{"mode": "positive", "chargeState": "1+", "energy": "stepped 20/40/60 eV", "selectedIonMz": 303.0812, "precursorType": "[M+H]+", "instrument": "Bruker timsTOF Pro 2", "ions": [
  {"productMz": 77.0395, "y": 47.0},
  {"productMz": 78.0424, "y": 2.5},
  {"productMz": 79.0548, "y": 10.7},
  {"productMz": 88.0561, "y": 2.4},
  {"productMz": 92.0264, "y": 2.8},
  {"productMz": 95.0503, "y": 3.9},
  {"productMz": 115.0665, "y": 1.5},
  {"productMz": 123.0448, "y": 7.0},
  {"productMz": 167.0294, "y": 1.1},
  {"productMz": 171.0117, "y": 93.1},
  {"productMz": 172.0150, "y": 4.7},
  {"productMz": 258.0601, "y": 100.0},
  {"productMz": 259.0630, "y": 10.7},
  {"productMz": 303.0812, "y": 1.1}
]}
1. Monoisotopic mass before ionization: 302.0737
2. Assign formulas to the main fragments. 258.0601 C11H13FNO3S+
3. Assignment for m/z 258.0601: C11H13FNO3S+
4. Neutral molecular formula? C12H15FN2O4S
5. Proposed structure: COc1ccccc1S(=O)(=O)N1CC(F)CC1C(N)=O
